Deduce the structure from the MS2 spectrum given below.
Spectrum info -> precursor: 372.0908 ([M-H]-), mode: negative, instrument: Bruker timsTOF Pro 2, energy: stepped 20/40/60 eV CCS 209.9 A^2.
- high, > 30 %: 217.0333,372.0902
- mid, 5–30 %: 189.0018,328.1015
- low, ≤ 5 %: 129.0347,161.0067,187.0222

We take [M-H]-, so the intact neutral weighs 372.0908 + 1.0073 = 373.0981 Da.
Elemental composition C19H19NO5S (-0.9 ppm, RDBE 11), picked from 120 formulas within 10 ppm.
Assigned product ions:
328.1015 C18H18NO3S-, loss of carbon dioxide (CO2)
217.0333 C12H9O2S-, loss of C7H9NO3
189.0018 C10H5O2S-, loss of C9H13NO3
161.0067 C9H5OS-, loss of C10H13NO4
Suggested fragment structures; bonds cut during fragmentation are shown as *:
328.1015 *C1CCCN(C(=O)c2ccc(-c3ccc4c(c3)OCCO4)s2)C1
217.0333 *c1ccc(-c2ccc3c(c2)OCCO3)s1
The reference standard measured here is 1-[5-(2,3-dihydro-1,4-benzodioxin-6-yl)thiophene-2-carbonyl]piperidine-3-carboxylic acid, C19H19NO5S, O=C(O)C1CCCN(C(=O)c2ccc(-c3ccc4c(c3)OCCO4)s2)C1.
